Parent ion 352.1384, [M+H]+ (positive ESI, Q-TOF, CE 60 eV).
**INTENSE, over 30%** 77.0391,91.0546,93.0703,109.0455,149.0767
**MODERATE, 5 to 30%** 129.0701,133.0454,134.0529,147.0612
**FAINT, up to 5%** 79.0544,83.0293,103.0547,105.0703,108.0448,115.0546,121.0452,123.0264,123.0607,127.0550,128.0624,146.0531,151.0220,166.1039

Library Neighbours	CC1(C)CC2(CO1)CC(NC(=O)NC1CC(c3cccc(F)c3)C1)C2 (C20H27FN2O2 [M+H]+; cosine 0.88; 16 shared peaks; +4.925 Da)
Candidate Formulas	C11H22FN7OS2 (0.0 ppm), C18H22FNO3S (+1.9 ppm), C13H26ClN5S2 (-2.0 ppm); 66 CHNOPSFCl formulas within 10 ppm
Formula	C18H22FNO3S
Fragments	149.0767 C10H10F+; 109.0455 C7H6F+; 93.0703 C7H9+; 91.0546 C7H7+; 77.0391 C6H5+
Smiles	O=C(C1CC12CCS(=O)(=O)CC2)N1CC(Cc2ccccc2F)C1
